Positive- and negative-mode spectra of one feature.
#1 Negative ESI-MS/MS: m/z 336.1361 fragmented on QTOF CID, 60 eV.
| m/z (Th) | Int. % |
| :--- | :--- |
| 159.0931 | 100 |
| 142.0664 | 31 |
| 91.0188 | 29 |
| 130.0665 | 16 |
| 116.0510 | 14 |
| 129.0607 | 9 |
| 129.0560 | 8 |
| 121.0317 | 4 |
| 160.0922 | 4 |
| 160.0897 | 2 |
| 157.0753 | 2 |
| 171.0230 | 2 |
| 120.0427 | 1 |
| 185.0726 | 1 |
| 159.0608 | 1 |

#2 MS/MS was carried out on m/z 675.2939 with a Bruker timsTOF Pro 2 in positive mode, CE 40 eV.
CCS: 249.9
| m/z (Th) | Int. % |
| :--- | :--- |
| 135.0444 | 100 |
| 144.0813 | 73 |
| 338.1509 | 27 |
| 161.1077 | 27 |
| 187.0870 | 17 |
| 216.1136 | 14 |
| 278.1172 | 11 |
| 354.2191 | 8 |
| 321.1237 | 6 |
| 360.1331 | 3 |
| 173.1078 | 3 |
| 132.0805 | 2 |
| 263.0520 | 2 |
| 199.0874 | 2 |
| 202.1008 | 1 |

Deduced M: 337.1434 from 336.1361 as [M-H]-; 337.1433 from 675.2939 as [2M+H]+.
What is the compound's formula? C19H19N3O3
What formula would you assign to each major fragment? from the [M-H]- precursor, 129.0607 C9H7N-, 121.0317 C7H5O2-, 116.0510 C8H6N-, 91.0188 C6H3O-
Suggested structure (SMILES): O=C(NCCc1c[nH]c2ccccc12)NCc1ccc2c(c1)OCO2
